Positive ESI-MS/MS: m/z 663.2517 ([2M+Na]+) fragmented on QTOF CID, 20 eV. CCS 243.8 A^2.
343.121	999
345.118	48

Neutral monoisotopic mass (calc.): 320.1307
Write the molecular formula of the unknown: C15H20N4O2S
Unsaturation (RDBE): 8
